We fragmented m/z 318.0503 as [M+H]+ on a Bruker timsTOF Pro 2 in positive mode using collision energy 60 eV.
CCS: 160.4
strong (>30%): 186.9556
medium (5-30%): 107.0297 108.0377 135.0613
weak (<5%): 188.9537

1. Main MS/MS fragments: 186.9556 C7H5BrF+; 135.0613 C9H8F+; 108.0377 C7H5F+; 107.0297 C7H4F+
2. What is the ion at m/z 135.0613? C9H8F+
3. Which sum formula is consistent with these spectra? C13H17BrFNO2
4. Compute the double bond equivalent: 5
5. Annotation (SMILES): COCCC(=O)NCCCc1ccc(Br)cc1F
6. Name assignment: N-[3-(4-bromo-2-fluorophenyl)propyl]-3-methoxypropanamide
